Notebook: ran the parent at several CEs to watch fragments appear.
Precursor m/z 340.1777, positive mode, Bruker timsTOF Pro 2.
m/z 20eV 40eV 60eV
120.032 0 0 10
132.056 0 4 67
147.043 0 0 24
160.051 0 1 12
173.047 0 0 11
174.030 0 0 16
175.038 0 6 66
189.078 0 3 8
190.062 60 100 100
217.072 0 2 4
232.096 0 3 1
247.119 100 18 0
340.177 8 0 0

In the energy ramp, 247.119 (C12H15N4O2+) starts as the base peak and 190.062 (C9H8N3O2+) ends as it.
Which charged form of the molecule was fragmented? [M+H]+
Interpreted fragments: 247.119 C12H15N4O2+; 190.062 C9H8N3O2+; 175.038 C8H5N3O2+; 174.030 C8H4N3O2+; 173.047 C8H5N4O+; 160.051 C8H6N3O+; 132.056 C7H6N3+
Q: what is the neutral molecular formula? C18H21N5O2
Suggested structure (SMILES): COc1c(C(=O)NC(C)CNc2ccccc2)cnc2c1cnn2C
